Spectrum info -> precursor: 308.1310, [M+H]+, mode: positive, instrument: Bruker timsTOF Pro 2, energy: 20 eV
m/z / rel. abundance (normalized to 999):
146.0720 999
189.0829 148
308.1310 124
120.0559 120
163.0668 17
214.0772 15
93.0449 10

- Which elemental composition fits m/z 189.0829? C11H10FN2+
- What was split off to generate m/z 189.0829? C6H5N3
- Elemental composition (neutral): C17H14FN5
- Rings/DBs: 13
- Molecular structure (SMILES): c12cc(F)ccc1ccc(NC(C)c1nnc3ccccn13)n2
